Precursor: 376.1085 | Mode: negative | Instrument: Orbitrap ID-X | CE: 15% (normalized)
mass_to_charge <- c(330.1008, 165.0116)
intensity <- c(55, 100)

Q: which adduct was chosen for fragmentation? [M+HCOO]-. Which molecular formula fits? C15H17N5O2S.
